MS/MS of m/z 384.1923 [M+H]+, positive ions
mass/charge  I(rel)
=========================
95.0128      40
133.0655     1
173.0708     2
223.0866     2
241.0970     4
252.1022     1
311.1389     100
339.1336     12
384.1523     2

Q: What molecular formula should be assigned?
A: C21H25N3O4
Q: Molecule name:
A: 7-BUTANAMIDO-2-(FURAN-2-CARBONYL)-N,N-DIMETHYL-1,2,3,4-TETRAHYDROISOQUINOLINE-3-CARBOXAMIDE
Q: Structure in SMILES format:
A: CCCC(=O)Nc1ccc2c(c1)CN(C(=O)c1ccco1)C(C(=O)N(C)C)C2
Q: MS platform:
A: Orbitrap ID-X, MSn scans merged into one pseudo-MS2
Q: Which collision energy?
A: stepped or merged NCE 20/30/40/60
